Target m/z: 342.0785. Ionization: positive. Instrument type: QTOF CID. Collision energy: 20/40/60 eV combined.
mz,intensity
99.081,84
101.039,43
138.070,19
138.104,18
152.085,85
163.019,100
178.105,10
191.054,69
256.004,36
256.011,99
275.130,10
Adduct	[M+H]+
Formula	C13H15F4NO3S
Smiles	O=S(=O)(NCC1CCCOC1)c1ccc(F)c(C(F)(F)F)c1
